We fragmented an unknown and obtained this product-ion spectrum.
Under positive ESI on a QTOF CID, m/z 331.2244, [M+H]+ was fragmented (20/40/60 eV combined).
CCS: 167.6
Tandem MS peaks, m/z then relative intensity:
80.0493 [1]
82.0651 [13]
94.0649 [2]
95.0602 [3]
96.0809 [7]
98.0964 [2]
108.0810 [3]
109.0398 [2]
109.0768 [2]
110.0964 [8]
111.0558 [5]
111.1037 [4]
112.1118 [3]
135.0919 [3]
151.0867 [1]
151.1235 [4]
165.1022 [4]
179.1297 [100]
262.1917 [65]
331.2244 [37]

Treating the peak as [M+H]+ leaves a neutral of 331.2244 - 1.0073 = 330.2171 Da.
There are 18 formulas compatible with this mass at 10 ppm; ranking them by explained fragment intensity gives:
C14H27FN6O2 -2.5 ppm, 98%
C17H26N6O +1.0 ppm, 97%
C15H31N4O2P -4.1 ppm, 70%
C14H30N6OS -9.3 ppm, 70%
C17H31FN2OS +9.1 ppm, 27%
Rather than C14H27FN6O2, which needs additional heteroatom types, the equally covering C17H26N6O is selected (+1.0 ppm, RDBE 8).
Going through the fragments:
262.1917 C15H24N3O+, loss of C2H3N3
179.1297 C9H15N4+, loss of C8H12N2O
165.1022 C9H13N2O+, loss of C8H14N4
151.1235 C9H15N2+, loss of C8H12N4O
111.1037 C7H13N+, loss of C10H14N5O
111.0558 C5H7N2O+, loss of C12H20N4
110.0964 C7H12N+, loss of C10H15N5O
96.0809 C6H10N+, loss of C11H17N5O
82.0651 C5H8N+, loss of C12H19N5O
Give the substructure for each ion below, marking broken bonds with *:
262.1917 *CC1CCN(CC2CCOC2c2ccnn2C)CC1
179.1297 *CN1CCC(Cn2ccnn2)CC1
165.1022 *CC1CCOC1c1ccnn1C
111.1037 *CC1CCN(C*)CC1
Answer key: 1-{[(2R,3S)-2-(1-methyl-1H-pyrazol-5-yl)oxolan-3-yl]methyl}-4-[(1H-1,2,3-triazol-1-yl)methyl]piperidine (C17H26N6O); SMILES Cn1nccc1C1OCCC1CN1CCC(Cn2ccnn2)CC1
Any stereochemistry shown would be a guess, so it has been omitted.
